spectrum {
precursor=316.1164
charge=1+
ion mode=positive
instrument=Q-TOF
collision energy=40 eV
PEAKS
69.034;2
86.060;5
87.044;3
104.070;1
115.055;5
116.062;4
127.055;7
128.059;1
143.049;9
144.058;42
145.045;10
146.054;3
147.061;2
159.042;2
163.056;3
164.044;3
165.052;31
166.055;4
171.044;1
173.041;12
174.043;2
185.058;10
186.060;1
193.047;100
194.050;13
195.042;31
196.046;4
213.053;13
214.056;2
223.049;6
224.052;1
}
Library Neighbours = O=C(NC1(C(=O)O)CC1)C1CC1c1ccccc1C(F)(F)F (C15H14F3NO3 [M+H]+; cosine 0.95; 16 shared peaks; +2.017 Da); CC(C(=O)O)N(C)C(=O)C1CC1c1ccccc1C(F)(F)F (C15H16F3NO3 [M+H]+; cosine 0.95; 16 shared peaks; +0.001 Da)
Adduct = [M+H]+
Candidate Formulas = C15H16F3NO3 (+2.8 ppm), C13H18F5NS (+3.5 ppm), C17H17NO5 (-4.9 ppm); 47 CHNOPSFCl formulas within 10 ppm
Formula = C15H16F3NO3
Fragments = 213.053 C11H8F3O+, 195.042 C11H6F3+, 185.058 C10H8F3+, 145.045 C10H6F+, 143.049 C10H7O+
Smiles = C1(c2ccccc2C(F)(F)F)CC1C(=O)NCCCC(=O)O
